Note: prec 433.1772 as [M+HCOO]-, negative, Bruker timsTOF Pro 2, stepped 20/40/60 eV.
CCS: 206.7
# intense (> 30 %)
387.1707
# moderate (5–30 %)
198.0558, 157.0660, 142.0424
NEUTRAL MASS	388.1787
PRECURSOR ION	C25H25N2O5-
FRAGMENTS	387.1707 C24H23N2O3-, 198.0558 C12H8NO2-, 157.0660 C11H9O-, 142.0424 C10H6O-
NEUTRAL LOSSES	CH2O2 (formic acid from the adduct) to 387.1707
FORMULA	C24H24N2O3
RDBE	14
GROUPS	amide, lactam, methoxy, benzene ring
NAME	4-methoxy-N-[(1-methyl-5-oxo-2-phenylpyrrolidin-3-yl)methyl]naphthalene-1-carboxamide
SMILES	COc1ccc(C(=O)NCC2CC(=O)N(C)C2c2ccccc2)c2ccccc12
